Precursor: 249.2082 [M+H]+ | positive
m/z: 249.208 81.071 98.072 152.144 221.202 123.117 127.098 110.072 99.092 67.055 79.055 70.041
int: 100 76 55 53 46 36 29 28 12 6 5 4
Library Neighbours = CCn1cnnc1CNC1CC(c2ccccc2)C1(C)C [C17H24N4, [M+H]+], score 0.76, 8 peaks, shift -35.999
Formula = C14H24N4
Fragments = 152.144 C10H18N+; 127.098 C5H11N4+; 123.117 C9H15+; 98.072 C4H8N3+; 81.071 C6H9+
Groups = secondary amine
Name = N-[(1-ethyl-1H-1,2,3-triazol-5-yl)methyl]spiro[3.5]nonan-2-amine
Smiles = CCn1nncc1CNC1CC2(CCCCC2)C1
Instrument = Bruker timsTOF Pro 2
Collision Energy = 20 eV
Ccs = 170.0
